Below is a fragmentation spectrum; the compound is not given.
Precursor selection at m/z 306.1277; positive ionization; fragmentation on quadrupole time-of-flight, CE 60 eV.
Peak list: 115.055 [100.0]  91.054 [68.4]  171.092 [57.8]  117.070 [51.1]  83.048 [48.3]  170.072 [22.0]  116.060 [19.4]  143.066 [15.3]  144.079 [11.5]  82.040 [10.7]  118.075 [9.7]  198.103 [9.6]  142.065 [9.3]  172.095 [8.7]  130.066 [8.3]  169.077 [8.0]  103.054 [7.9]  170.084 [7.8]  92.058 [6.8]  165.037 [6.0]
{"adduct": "[M+H]+", "neutral_mass": "305.1198", "precursor_ion": "C15H20N3O2S+", "fragments": "117.070 C9H9+; 115.055 C9H7+; 103.054 C8H7+; 91.054 C7H7+; 82.040 C3H4N3+", "diagnostic_ions": "91.054 = benzyl/tropylium", "formula": "C15H19N3O2S", "rdbe": "8", "groups": "sulfonamide, benzene ring, pyrazole", "smiles": "O=S(=O)(Nc1ccnn1C(C)C)c1ccc2c(c1)CCC2"}
